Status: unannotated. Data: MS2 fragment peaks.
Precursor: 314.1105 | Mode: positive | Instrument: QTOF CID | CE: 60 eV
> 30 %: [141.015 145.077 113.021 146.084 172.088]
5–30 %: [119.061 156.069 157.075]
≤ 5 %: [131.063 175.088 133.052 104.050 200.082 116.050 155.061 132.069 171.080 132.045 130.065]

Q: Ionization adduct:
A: [M+H]+
Q: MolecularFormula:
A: C17H13F2N3O
Q: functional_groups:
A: amide; benzene ring; imidazole; aryl fluoride
Q: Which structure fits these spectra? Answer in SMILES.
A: Cn1ccnc1-c1cccc(NC(=O)c2ccc(F)cc2F)c1
